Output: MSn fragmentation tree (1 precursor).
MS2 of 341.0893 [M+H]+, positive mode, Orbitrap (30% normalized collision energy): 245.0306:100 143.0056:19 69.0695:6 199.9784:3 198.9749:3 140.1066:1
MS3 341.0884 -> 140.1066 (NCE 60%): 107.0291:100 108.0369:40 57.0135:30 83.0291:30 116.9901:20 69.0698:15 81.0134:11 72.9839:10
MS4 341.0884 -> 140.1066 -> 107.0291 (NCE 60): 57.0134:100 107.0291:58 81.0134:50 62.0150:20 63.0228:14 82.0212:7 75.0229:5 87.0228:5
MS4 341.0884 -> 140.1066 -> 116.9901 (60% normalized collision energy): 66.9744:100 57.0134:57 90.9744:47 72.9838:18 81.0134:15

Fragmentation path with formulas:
C16H19ClFN2OS+ -(C8H5ClFNS)-> C8H14NO+
{"formula": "C16H18ClFN2OS", "smiles": "O=C(C1CCCC1)N1CCN=C1SCc1c(F)cccc1Cl"}
